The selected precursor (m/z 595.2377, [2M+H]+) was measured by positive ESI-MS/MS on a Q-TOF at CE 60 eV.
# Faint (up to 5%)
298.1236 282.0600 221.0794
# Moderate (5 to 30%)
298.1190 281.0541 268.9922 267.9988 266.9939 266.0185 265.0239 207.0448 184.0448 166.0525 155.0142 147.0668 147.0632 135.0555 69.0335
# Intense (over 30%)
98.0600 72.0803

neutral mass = 297.1147
precursor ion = C26H39N6O6S2+
fragments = 98.0600 C5H8NO+, 72.0803 C4H10N+, 69.0335 C4H5O+
formula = C13H19N3O3S
rdbe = 6
groups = sulfonamide; urea; benzene ring; pyrrolidine
smiles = CNS(=O)(=O)c1cccc(CNC(=O)N2CCCC2)c1
